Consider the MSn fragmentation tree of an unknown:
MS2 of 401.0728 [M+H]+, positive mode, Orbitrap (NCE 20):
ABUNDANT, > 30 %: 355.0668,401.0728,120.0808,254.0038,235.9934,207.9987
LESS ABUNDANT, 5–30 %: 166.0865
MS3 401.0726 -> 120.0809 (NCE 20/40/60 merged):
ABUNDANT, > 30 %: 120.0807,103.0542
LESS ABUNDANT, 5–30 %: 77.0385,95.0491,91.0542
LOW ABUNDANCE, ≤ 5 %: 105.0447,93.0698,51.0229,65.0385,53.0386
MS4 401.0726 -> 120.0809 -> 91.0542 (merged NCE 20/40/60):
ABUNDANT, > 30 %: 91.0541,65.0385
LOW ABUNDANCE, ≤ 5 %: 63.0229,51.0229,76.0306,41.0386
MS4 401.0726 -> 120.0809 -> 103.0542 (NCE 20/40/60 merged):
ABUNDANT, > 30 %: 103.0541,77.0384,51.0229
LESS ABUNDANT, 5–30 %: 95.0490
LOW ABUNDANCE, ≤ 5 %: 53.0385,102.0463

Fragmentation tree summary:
C20H18ClN2O3S+ -(C12H8ClNO3S)-> C8H10N+ -(CH3N)-> C7H7+
C20H18ClN2O3S+ -(C12H8ClNO3S)-> C8H10N+ -(H3N)-> C8H7+
{"formula": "C20H17ClN2O3S", "smiles": "O=C(Cc1csc(-c2ccc(Cl)cc2)n1)NC(Cc1ccccc1)C(=O)O"}
